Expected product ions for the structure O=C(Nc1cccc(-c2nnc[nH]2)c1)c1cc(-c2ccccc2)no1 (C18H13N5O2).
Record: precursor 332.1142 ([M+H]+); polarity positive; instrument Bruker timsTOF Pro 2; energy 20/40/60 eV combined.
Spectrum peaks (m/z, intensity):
over 30%	77.0387; 116.0499; 144.0458; 332.1151
5 to 30%	89.0388; 161.0827; 171.0669; 187.0619
CCS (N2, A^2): 191.3
